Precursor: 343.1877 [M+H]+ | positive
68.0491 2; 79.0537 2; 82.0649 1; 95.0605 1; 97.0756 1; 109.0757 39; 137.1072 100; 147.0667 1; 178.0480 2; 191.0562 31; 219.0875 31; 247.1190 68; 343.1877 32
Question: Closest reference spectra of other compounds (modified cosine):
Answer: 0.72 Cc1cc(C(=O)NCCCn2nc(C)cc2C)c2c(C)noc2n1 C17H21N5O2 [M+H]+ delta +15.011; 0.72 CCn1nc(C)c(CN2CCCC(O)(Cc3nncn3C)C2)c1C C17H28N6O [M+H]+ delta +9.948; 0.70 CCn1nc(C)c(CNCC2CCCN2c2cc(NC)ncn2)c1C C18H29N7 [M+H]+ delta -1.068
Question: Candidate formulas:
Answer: C17H22N6O2 (0.0 ppm), C19H25F3O2 (-0.7 ppm), C22H24F2O (+2.6 ppm), C15H32FO3PS (+3.0 ppm), C14H28F2N2O3S (+4.5 ppm); 22 CHNOPSFCl formulas within 5 ppm
Question: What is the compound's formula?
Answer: C17H22N6O2
Question: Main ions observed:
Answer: 247.1190 C12H15N4O2+, 137.1072 C8H13N2+, 109.0757 C6H9N2+
Question: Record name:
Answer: 2-{[3-(3,5-dimethyl-1H-pyrazol-1-yl)propyl]amino}-3-ethyl-3H-imidazo[4,5-b]pyridine-6-carboxylic acid
Question: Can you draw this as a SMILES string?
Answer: CCn1c(NCCCn2nc(C)cc2C)nc2cc(C(=O)O)cnc21
Question: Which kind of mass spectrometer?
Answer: Orbitrap ID-X
Question: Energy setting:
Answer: NCE 20/30/60 merged
